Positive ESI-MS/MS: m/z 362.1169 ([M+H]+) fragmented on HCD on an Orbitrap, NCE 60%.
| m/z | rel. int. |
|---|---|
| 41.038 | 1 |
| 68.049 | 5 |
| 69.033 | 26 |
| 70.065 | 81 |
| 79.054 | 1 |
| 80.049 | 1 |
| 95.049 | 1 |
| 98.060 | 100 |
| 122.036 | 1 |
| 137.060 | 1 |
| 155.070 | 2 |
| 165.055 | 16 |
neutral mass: 361.1096
candidate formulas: C17H19N3O4S (0.0 ppm), C12H20ClN7O2S (+2.4 ppm), C14H20FN3O5S (-3.2 ppm), C10H16FN9O3S (+4.3 ppm), C14H17F6NO3 (-4.5 ppm); 51 CHNOPSFCl formulas within 5 ppm
formula: C17H19N3O4S
diagnostic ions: 70.065 = pyrrolinium (proline/pyrrolidine immonium)
class: Benzenoids > Benzene and substituted derivatives > Methoxybenzenes
smiles: COc1ccc(C(=O)N(CN2CCCC2=O)c2nccs2)cc1OC
